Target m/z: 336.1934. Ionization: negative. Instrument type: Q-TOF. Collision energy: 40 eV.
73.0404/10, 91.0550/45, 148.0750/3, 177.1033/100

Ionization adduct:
[M+HCOO]-
Composition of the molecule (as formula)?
C16H25N3O2
Give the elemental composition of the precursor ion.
C17H26N3O4-
Annotate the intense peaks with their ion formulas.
177.1033 C10H13N2O-; 91.0550 C7H7-; 73.0404 C2H5N2O-
Enter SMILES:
CC(C)C(C)NC(=O)NCC(=O)NCCc1ccccc1
